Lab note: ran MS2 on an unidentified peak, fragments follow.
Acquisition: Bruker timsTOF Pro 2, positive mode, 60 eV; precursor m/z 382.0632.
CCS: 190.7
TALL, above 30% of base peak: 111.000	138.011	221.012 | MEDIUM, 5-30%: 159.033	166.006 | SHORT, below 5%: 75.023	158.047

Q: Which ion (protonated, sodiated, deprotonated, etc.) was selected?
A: [M+H]+
Q: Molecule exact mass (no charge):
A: 381.0550
Q: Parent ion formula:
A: C16H17ClN3O4S+
Q: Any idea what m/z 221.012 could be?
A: C10H6ClN2O2+
Q: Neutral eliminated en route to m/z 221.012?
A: C6H11NO2S
Q: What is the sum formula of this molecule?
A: C16H16ClN3O4S
Q: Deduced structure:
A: c1(C(=O)N2CC(C3CS(=O)(=O)C3)C2)nn(-c2cccc(Cl)c2)cc1O
